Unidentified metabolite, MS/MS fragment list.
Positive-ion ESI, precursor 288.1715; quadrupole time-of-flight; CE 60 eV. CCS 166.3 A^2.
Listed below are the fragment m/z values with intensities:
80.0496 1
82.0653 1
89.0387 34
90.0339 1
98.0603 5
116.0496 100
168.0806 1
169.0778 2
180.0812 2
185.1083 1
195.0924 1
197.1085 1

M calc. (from [M+H]+): 288.1715 - 1.0073 = 287.1642 Da
Entry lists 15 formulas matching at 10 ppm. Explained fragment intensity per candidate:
C16H21N3O2 +2.9 ppm, 98%
C9H18FN9O +8.3 ppm, 34%
C11H19F2N7 -9.7 ppm, 32%
Most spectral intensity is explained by C16H21N3O2; it sits at +2.9 ppm with RDBE 8.
Annotated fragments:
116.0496 C8H6N+, loss of C8H16N2O2
98.0603 C5H8NO+, loss of C11H14N2O
89.0387 C7H5+, loss of C9H17N3O2
Fragment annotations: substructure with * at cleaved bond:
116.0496 *Cc1ccccc1C#N
89.0387 *Cc1ccccc1*
Structure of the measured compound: 1-[(2-cyanophenyl)methyl]-2-(methoxymethyl)-N-methylpyrrolidine-2-carboxamide, C16H21N3O2, C1CN(Cc2ccccc2C#N)C(COC)(C(=O)NC)C1.
